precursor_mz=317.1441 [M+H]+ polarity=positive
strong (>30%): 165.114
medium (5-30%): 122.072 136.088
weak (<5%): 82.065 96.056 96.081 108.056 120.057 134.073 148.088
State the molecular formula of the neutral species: C11H15F3N8. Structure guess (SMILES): FC(F)(F)Cn1nnnc1CN1CCCCC1c1nc[nH]n1. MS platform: Bruker timsTOF Pro 2. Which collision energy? 20/40/60 eV combined. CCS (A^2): 165.2.
